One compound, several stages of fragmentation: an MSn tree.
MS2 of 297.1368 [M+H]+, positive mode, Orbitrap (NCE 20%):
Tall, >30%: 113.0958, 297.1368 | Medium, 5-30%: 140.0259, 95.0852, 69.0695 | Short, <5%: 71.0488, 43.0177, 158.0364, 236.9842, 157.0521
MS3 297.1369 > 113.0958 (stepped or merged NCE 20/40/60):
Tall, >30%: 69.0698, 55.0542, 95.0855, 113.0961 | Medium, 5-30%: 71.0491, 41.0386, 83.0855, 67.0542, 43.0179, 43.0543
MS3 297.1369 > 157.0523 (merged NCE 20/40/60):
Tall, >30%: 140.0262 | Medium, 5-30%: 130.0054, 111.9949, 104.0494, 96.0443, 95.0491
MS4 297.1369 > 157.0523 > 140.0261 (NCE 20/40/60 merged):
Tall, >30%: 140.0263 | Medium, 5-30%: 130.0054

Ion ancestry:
C15H22ClN2O2+ -(C8H9ClN2O)-> C7H13O+
C15H22ClN2O2+ -(C8H12O2)-> C7H10ClN2+ -(H3N)-> C7H7ClN+
FORMULA: C15H21ClN2O2
NAME: N-[(1S)-1-(5-chloropyridin-2-yl)ethyl]-4-ethyloxane-4-carboxamide
SMILES: Clc1ccc(C(C)NC(=O)C2(CC)CCOCC2)nc1
